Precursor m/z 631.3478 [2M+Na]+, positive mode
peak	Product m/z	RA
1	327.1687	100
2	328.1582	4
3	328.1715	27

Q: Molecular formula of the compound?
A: C17H24N2O3
Q: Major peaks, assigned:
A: 327.1687 C17H24N2NaO3+
Q: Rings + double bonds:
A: 7
Q: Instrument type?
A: Bruker timsTOF Pro 2
Q: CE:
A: 40 eV
Q: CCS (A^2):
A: 256.2
